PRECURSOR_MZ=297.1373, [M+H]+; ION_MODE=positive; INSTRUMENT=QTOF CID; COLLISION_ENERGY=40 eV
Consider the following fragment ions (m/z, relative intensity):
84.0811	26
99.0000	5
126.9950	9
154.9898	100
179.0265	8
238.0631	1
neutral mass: 296.1292
precursor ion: C15H22ClN2O2+
fragments: 179.0265 C10H8ClO+, 154.9898 C7H4ClO2+, 126.9950 C6H4ClO+, 99.0000 C5H4Cl+, 84.0811 C5H10N+
diagnostic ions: 84.0811 = tetrahydropyridinium (piperidine type)
formula: C15H21ClN2O2
rdbe: 6
groups: amide, primary amine, benzene ring, piperidine, aryl chloride
smiles: CC(C)Oc1ccc(Cl)cc1C(=O)N1CCCC(N)C1
